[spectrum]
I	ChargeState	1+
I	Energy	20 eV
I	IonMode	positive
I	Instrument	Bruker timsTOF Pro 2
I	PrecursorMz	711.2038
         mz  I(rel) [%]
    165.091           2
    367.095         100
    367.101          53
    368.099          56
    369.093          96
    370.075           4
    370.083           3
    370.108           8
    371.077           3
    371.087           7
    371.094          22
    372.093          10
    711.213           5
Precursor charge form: [2M+Na]+. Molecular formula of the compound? C16H22Cl2N2O2. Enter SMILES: c1c(Cl)ccc(C(C)NC(=O)N(C)CC2CCCOC2)c1Cl.
